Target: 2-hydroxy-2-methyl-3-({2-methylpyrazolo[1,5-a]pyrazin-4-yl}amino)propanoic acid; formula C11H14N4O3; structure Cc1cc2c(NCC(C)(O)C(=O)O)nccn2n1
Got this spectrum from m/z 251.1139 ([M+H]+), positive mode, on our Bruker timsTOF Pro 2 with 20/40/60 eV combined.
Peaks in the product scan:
**INTENSE (30-100%)** 134.0718 [C7H8N3+]; 205.1090 [C10H13N4O+]; 251.1147 [C11H15N4O3+]
**MODERATE (5-30%)** 92.0373; 120.0563 [C6H6N3+]; 132.0561 [C7H6N3+]; 133.0634; 146.0720 [C8H8N3+]; 147.0679 [C7H7N4+]; 148.0746; 161.0829 [C8H9N4+]; 187.0986 [C10H11N4+]
